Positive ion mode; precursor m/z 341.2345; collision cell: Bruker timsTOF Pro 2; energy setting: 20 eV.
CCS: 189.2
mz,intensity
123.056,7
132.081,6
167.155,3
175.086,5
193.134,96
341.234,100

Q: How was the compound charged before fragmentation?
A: [M+H]+
Q: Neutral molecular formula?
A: C20H28N4O
Q: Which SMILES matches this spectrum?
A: CCc1c(C(=O)NCC2(c3ccccn3)CC2)cnn1C(CC)CC
